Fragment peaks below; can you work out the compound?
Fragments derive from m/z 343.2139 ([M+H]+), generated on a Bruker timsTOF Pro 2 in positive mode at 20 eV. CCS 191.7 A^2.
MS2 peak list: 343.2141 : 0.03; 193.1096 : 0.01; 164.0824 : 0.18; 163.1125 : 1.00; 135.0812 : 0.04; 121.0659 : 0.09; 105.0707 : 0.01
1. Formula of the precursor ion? C19H27N4O2+
2. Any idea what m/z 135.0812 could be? C9H11O+
3. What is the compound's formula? C19H26N4O2
4. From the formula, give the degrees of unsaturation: 9
5. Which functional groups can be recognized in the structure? urea, benzene ring, pyrazole
6. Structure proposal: C(NC(=O)NC1CCc2[nH]ncc2C1)c1ccc(C)cc1OCCC
7. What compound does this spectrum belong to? 1-[(4-methyl-2-propoxyphenyl)methyl]-3-(4,5,6,7-tetrahydro-1H-indazol-5-yl)urea
